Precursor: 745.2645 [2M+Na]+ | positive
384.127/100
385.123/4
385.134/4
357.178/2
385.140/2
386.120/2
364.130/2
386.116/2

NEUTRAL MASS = 361.1373
FORMULA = C17H20FN5OS
INSTRUMENT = Bruker timsTOF Pro 2
COLLISION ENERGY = 40 eV
